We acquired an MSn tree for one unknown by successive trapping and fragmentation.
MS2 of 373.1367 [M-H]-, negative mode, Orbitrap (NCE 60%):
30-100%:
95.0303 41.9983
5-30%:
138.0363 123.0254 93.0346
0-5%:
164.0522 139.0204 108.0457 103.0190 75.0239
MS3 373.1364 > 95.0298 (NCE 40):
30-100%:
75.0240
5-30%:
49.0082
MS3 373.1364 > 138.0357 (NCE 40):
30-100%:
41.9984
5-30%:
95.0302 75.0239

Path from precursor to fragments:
C20H19F2N2O3- -(C14H15FN2O3)-> C6H4F-
C20H19F2N2O3- -(C13H14FNO2)-> C7H5FNO-
{"formula": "C20H20F2N2O3", "smiles": "O=C(NOCc1ccc(F)cc1)C1CCCN(C(=O)c2ccc(F)cc2)C1"}
